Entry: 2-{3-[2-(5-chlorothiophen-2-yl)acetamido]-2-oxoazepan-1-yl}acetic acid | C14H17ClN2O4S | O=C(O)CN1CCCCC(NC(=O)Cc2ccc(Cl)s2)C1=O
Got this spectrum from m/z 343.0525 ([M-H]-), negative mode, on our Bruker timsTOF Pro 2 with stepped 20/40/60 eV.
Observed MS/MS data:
94.996=0.03; 140.071=0.05; 185.093=0.31; 229.098=0.02; 235.091=0.05; 263.087=0.23; 299.064=0.04; 307.077=0.33; 343.053=1.00
Ion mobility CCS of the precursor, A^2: 176.5
